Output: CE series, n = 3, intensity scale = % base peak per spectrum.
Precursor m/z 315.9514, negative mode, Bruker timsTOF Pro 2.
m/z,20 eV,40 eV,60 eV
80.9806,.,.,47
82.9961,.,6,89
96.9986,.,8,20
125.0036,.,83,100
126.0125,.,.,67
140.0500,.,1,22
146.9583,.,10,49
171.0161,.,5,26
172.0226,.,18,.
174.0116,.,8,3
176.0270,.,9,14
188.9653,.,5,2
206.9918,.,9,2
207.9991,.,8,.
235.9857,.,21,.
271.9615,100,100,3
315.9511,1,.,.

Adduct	[M-H]-
Fragments	271.9615 C10H7ClNO2S2-; 235.9857 C10H6NO2S2-; 146.9583 C4H3O2S2-; 126.0125 C6H5ClN-; 82.9961 C4H3S-; 80.9806 C4HS-
Formula	C11H8ClNO4S2
Name	2-chloro-6-(thiophene-3-sulfonamido)benzoic acid
Smiles	O=S(=O)(Nc1cccc(Cl)c1C(=O)O)c1ccsc1
